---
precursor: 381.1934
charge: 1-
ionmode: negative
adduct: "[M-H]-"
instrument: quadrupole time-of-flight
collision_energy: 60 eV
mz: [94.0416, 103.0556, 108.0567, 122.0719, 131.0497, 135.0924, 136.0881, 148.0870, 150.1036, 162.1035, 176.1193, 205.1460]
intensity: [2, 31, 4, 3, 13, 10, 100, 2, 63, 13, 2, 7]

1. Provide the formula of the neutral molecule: C21H26N4O3
2. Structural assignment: C1CN(C(=O)CCc2ccccc2C(=O)O)CCN1c1nccc(C(C)C)n1
